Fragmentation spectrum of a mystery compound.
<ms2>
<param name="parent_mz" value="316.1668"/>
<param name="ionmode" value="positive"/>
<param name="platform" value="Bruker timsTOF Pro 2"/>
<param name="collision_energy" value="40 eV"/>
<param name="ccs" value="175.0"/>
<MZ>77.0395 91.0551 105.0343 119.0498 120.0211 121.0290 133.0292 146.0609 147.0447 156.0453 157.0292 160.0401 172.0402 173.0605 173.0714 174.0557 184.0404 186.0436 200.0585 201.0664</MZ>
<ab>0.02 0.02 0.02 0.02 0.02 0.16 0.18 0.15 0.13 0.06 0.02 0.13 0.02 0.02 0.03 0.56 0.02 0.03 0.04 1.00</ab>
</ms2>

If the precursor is [M+H]+, then M = 316.1668 - 1.0073 = 315.1595 Da.
Filtering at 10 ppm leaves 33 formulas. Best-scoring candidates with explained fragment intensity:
C17H21N3O3 +3.9 ppm, 99%
C9H25N5O5S +6.0 ppm, 64%
C12H22ClN7O +6.6 ppm, 57%
C10H18FN9O2 +8.8 ppm, 68%
The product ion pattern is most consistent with C17H21N3O3 (mass error +3.9 ppm, RDBE 9).
What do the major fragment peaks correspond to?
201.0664 C11H9N2O2+, loss of C6H13NO
174.0557 C10H8NO2+, loss of C7H14N2O
146.0609 C9H8NO+, loss of C8H14N2O2
133.0292 C8H5O2+, loss of C9H17N3O
121.0290 C7H5O2+, loss of C10H17N3O
Likely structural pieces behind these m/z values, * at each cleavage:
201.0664 *C(=O)c1ccccc1Oc1cnn(C)c1
121.0290 *Oc1ccccc1C(*)=O
Candidate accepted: CC1COCCN(C(=O)c2ccccc2Oc2cnn(C)c2)C1, C17H21N3O3.
